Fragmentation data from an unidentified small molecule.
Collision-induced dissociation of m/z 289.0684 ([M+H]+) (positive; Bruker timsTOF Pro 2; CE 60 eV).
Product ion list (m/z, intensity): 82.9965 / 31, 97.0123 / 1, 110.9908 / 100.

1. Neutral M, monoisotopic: 288.0602
2. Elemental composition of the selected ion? C11H17N2O3S2+
3. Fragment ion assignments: 110.9908 C5H3OS+, 82.9965 C4H3S+
4. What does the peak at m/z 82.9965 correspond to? C4H3S+
5. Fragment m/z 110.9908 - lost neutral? C6H14N2O2S
6. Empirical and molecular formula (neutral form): C11H16N2O3S2
7. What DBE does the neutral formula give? 5
8. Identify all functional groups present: amide; sulfonamide; piperazine; thiophene
9. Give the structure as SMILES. CC1CN(C(=O)c2ccsc2)CCN1S(C)(=O)=O
